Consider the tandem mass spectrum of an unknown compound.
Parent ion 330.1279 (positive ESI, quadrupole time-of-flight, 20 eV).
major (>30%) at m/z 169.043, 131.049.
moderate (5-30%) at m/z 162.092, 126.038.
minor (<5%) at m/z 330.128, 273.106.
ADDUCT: [M+H]+
NEUTRAL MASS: 329.1198
PRECURSOR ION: C17H20N3O2S+
FORMULA: C17H19N3O2S
SMILES: Cc1nc(CNC(=O)N(C)Cc2cc3ccccc3o2)sc1C
